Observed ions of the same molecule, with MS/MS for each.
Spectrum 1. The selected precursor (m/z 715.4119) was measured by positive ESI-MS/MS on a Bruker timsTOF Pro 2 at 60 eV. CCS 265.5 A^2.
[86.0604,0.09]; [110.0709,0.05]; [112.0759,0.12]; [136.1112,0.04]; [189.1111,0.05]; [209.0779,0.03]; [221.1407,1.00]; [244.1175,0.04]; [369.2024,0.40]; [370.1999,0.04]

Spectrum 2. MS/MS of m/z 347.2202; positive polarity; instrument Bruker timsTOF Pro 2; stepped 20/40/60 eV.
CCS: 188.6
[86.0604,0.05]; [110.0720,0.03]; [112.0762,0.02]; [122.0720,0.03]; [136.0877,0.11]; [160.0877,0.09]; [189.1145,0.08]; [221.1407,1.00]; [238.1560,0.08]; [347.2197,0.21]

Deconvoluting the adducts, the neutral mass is 346.2113 from 715.4119 as [2M+Na]+; 346.2129 from 347.2202 as [M+H]+.
Question: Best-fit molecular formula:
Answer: C17H26N6O2
Question: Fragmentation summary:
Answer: from the [2M+Na]+ precursor, 221.1407 C11H17N4O+; 189.1111 C8H14N4Na+; 112.0759 C6H10NO+; 110.0709 C5H8N3+; 86.0604 C4H8NO+
Question: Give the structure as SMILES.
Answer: COC1CC(c2nc(C3CC3)n[nH]2)N(Cc2noc(C(C)(C)C)n2)C1
